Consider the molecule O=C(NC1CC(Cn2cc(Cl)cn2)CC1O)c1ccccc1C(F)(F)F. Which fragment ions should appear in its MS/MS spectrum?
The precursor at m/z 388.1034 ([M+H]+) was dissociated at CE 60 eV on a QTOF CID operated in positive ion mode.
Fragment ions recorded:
strong, >30% at m/z 145.0266 [C7H4F3+],173.0216 [C8H4F3O+].
medium, 5-30% at m/z 77.0397,79.0553,130.0295.
weak, <5% at m/z 95.0299,103.0065 [C3H4ClN2+].
